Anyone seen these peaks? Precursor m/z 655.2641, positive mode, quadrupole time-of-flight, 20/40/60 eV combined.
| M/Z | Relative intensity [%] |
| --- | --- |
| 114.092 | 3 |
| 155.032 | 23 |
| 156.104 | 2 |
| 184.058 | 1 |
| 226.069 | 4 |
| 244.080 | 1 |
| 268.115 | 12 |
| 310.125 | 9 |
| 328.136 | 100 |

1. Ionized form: [2M+H]+
2. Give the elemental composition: C16H19F2NO4
3. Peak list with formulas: 328.136 C16H20F2NO4+, 310.125 C16H18F2NO3+, 114.092 C6H12NO+
4. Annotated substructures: carboxylic acid; amide; benzene ring; aryl fluoride
5. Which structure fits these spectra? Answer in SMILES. Cc1cc(F)c(C(=O)N(CCC(=O)O)CC2CCCO2)cc1F
6. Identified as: 3-[1-(2,5-difluoro-4-methylphenyl)-N-[(oxolan-2-yl)methyl]formamido]propanoic acid
